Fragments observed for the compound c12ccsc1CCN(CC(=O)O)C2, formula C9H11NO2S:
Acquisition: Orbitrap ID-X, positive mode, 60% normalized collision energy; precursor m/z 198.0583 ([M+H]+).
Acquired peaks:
strong (>30%): 42.034 [C2H4N+] 60.044 [C2H6NO+]
medium (5-30%): 88.039 [C3H6NO2+] 111.026 [C6H7S+]
